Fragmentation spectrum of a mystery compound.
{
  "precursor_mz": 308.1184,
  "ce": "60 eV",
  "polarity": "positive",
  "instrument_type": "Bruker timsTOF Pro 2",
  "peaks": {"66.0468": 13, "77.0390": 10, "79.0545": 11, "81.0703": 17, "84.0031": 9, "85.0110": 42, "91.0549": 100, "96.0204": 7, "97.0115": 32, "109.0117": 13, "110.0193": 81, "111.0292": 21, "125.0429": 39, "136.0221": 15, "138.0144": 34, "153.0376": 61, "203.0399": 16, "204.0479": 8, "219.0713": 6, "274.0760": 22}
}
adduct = [M+H]+
fragments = 274.0760 C12H12N5OS+, 203.0399 C9H7N4S+, 153.0376 C8H9OS+, 136.0221 C7H6NS+, 125.0429 C7H9S+, 111.0292 C3H3N4O+, 110.0193 C6H6S+, 85.0110 C4H5S+
formula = C13H17N5O2S
groups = amide; thiophene
smiles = CNC(=O)Cn1cnc(NC(=O)c2ccc(C(C)C)s2)n1
